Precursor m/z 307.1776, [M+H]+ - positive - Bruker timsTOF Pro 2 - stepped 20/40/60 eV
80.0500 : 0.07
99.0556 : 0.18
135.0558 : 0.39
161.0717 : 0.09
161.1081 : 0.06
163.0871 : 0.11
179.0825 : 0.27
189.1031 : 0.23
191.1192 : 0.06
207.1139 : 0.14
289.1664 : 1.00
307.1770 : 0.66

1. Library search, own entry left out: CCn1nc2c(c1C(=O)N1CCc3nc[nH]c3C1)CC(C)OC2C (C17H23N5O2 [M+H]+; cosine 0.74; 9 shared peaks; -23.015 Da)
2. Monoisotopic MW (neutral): 306.1692
3. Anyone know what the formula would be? C15H22N4O3
4. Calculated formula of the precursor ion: C15H23N4O3+
5. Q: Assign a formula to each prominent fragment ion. 289.1664 C15H21N4O2+, 207.1139 C11H15N2O2+, 189.1031 C11H13N2O+, 179.0825 C9H11N2O2+, 163.0871 C9H11N2O+, 161.0717 C9H9N2O+, 135.0558 C7H7N2O+, 99.0556 C4H7N2O+
6. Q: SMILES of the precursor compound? CCn1nc2c(c1C(=O)N1CCNC(=O)C1)CC(C)OC2C
